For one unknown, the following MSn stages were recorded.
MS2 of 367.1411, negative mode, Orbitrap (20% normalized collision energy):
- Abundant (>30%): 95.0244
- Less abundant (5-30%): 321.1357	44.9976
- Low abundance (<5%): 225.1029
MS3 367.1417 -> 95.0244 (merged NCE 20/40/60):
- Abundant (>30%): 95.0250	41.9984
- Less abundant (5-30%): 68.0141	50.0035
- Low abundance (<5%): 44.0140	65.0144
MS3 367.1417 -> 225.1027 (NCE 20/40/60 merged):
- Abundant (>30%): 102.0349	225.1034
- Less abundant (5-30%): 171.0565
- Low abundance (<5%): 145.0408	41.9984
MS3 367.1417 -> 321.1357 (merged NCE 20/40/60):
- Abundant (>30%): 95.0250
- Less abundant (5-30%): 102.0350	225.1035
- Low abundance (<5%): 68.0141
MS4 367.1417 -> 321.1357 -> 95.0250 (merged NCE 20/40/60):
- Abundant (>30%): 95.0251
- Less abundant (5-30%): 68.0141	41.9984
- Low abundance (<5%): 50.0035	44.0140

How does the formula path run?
C19H19N4O4- -(C15H16N2O3)-> C4H3N2O-
C19H19N4O4- -(C5H6N2O3)-> C14H13N2O-
C19H19N4O4- -(CH2O2)-> C18H17N4O2- -(C14H14N2O)-> C4H3N2O-
{"adduct": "[M+HCOO]-", "formula": "C18H18N4O2", "smiles": "C1CC(Oc2ncccn2)CCC1NC(=O)c1ccc(C#N)cc1"}
